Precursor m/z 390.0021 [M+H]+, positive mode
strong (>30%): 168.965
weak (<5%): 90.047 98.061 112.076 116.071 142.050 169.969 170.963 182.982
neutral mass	388.9933
formula	C14H16BrNO5S
rdbe	7
groups	carboxylic acid, amide, sulfone, benzene ring, pyrrolidine, aryl bromide
smiles	O=C(O)C1CCN(C(=O)CS(=O)(=O)Cc2cccc(Br)c2)C1
instrument	Bruker timsTOF Pro 2
collision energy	40 eV
ccs	170.3
